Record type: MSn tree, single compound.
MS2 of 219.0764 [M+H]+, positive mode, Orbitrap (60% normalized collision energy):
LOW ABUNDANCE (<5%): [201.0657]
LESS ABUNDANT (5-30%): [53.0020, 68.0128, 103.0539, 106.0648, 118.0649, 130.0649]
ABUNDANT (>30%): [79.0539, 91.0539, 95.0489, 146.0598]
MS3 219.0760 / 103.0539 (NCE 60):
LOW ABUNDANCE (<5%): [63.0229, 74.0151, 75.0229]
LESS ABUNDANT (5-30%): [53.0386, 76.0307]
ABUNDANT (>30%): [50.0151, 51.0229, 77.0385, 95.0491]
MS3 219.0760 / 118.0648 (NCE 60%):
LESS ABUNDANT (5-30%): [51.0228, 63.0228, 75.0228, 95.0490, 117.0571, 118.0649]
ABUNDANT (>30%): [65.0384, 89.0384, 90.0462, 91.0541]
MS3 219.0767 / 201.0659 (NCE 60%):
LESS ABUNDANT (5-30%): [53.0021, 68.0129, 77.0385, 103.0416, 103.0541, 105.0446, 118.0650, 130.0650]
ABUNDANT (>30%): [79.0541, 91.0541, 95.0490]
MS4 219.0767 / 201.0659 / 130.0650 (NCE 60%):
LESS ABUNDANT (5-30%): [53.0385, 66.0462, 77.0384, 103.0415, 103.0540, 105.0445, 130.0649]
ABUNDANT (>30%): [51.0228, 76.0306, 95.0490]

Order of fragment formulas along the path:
C11H11N2O3+, minus H2O gives C11H9N2O2+
Composition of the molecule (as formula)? C11H10N2O3. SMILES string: Cc1ccc(-n2[nH]c(C(=O)O)cc2=O)cc1. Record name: 1-(4-methylphenyl)-5-oxo-2,5-dihydro-1H-pyrazole-3-carboxylic acid.
